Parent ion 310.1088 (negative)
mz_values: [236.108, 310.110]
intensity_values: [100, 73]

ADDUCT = [M-H]-
FORMULA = C18H17NO4
PRECURSOR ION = C18H16NO4-
FRAGMENTS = 236.108 C16H14NO-
SMILES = O=C(O)C1CCOC1c1cncc(-c2cccc3c2OCC3)c1
INSTRUMENT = Bruker timsTOF Pro 2
COLLISION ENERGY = 20 eV
CCS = 181.1
